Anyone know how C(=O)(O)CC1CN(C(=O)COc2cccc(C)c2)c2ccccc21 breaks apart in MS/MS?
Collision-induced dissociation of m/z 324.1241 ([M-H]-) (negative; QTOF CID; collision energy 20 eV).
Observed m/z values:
324.124: 100 <C19H18NO4->, 280.135: 39 <C18H18NO2->, 107.050: 21 <C7H7O->, 222.129: 19 <C16H16N->, 176.072: 19 <C10H10NO2->, 116.050: 5 <C8H6N->, 132.082: 5 <C9H10N->, 133.066: 3 <C9H9O->, 147.045: 2 <C9H7O2->, 163.076: 2 <C10H11O2->
